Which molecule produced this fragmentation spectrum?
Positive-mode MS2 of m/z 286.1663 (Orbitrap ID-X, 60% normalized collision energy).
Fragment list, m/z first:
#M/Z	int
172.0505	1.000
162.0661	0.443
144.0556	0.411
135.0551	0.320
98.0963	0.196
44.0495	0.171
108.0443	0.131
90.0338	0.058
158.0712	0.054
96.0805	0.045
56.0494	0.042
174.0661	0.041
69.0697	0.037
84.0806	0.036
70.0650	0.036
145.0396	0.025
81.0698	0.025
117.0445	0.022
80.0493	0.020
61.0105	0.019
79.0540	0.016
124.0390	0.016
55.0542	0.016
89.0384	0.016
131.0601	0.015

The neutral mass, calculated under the [M+NH4]+ assumption, is 286.1663 - 18.0338 = 268.1325 Da.
7 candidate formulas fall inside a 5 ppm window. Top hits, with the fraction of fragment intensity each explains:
C15H16N4O +0.2 ppm, 99%
C7H18ClFN8 -0.8 ppm, 50%
C15H24S2 +2.0 ppm, 21%
C7H20N6O3S +2.7 ppm, 17%
C12H17FN4O2 -4.0 ppm, 37%
Taking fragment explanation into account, C15H16N4O ranks highest (+0.2 ppm; RDBE 10).
Fragment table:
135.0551 C7H7N2O+, loss of C8H13N3
108.0443 C6H6NO+, loss of C9H14N4
The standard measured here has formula C15H16N4O and structure c1ccc2c(c1)ncn2CCc1noc(C2CCC2)n1.
